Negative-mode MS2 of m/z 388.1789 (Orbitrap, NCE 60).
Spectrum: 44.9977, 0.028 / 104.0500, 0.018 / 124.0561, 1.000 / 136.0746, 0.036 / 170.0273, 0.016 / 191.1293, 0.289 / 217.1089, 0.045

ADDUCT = [M+HCOO]-
NEUTRAL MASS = 343.1808
PRECURSOR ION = C19H23FN5O3-
FORMULA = C18H22FN5O
RDBE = 10
SMILES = Cc1ccc(NC(=O)Nc2c(C)nc(N3CCCC3)nc2C)cc1F
